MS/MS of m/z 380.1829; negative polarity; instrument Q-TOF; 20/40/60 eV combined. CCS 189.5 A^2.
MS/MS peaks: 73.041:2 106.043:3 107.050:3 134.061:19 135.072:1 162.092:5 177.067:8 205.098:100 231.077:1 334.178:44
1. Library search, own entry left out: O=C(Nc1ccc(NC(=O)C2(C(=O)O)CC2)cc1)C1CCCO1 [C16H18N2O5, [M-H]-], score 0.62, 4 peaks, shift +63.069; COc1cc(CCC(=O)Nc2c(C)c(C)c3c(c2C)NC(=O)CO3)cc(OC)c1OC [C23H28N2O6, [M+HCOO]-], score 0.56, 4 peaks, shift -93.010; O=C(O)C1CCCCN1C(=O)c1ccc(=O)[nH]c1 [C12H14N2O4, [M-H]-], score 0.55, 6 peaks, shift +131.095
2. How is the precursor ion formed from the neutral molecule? [M+HCOO]-
3. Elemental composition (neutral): C17H25N3O4
4. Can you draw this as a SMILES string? CCC(COC)NC(=O)NCC(=O)NC1CCOc2ccccc21
5. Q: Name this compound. N-(3,4-dihydro-2H-1-benzopyran-4-yl)-2-{[(1-methoxybutan-2-yl)carbamoyl]amino}acetamide
